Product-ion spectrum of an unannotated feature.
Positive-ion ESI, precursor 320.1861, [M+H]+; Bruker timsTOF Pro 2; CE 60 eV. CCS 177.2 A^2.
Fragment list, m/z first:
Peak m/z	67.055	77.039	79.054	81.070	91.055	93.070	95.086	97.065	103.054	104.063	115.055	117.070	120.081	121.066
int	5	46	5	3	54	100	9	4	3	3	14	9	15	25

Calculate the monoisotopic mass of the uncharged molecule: 319.1784. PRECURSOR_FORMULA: C18H26NO4+. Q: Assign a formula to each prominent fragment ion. 121.066 C8H9O+; 120.081 C8H10N+; 93.070 C7H9+; 91.055 C7H7+; 77.039 C6H5+. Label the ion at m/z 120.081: C8H10N+. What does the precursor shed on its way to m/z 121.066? C10H17NO3. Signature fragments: 91.055 = benzyl/tropylium; 77.039 = phenyl. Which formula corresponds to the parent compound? C18H25NO4. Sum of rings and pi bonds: 7. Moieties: carboxylic acid; amide; benzene ring. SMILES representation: Cc1ccccc1C(CC(=O)O)NC(=O)CCC1CCOCC1. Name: 3-(2-methylphenyl)-3-[3-(oxan-4-yl)propanamido]propanoic acid.
